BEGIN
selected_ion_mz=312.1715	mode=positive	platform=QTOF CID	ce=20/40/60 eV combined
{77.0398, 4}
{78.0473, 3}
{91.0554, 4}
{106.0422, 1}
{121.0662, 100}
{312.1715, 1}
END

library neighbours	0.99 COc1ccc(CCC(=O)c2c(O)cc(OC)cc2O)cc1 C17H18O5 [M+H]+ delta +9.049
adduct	[M+H]+
formula	C18H21N3O2
fragments	121.0662 C8H9O+, 91.0554 C7H7+, 78.0473 C6H6+, 77.0398 C6H5+
smiles	COc1ccc(Cn2ccc(NC(=O)C3C4CCCC43)n2)cc1
